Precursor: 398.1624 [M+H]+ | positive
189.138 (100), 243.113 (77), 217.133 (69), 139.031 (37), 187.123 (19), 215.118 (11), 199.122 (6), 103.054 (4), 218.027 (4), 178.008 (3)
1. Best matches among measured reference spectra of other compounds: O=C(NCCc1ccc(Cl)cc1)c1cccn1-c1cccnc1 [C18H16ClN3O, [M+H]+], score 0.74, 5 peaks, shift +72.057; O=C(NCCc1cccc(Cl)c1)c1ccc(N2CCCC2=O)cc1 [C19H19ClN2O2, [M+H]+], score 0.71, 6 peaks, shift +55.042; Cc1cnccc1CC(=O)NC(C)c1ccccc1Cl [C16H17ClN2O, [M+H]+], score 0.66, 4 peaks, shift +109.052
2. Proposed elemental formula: C22H24ClN3O2
3. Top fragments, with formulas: 243.113 C14H15N2O2+, 217.133 C13H17N2O+, 215.118 C13H15N2O+, 199.122 C13H15N2+, 189.138 C12H17N2+, 187.123 C12H15N2+, 139.031 C8H8Cl+, 103.054 C8H7+
4. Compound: N-[2-(4-CHLOROPHENYL)ETHYL]-5-METHYL-6-OXO-5H,6H,6AH,7H,8H,9H,10H-PYRIDO[1,2-A]QUINOXALINE-3-CARBOXAMIDE
5. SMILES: CN1C(=O)C2CCCCN2c2ccc(C(=O)NCCc3ccc(Cl)cc3)cc21
6. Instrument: Orbitrap ID-X
7. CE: 45% (normalized)
